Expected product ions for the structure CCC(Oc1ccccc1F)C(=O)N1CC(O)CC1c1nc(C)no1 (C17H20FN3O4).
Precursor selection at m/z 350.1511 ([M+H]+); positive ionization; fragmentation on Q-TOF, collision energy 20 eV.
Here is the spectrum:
Short [up to 5%]: 154.0873; 168.0774
Medium [5 to 30%]: 170.0932; 126.0924 [C7H12NO+]; 196.0730; 125.0406 [C7H6FO+]
Tall [over 30%]: 153.0720 [C9H10FO+]; 350.1521 [C17H21FN3O4+]; 238.1208; 210.1244; 86.0608 [C4H8NO+]; 266.1190 [C14H17FNO3+]
CCS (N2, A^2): 176.3
